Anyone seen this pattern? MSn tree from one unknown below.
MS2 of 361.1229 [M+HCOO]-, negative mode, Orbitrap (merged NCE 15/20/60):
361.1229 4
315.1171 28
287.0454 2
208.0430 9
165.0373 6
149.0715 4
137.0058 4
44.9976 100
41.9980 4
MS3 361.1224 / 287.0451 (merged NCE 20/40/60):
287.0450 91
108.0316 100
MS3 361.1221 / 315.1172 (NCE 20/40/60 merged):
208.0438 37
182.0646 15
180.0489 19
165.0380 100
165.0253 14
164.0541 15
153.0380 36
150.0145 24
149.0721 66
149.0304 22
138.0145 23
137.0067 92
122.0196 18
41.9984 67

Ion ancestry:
C18H21N2O4S-, minus CH2O2 gives C17H19N2O2S-
Candidate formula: C17H20N2O2S
Can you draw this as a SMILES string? CSc1ccc(C(O)CNC(=O)NCc2ccccc2)cc1
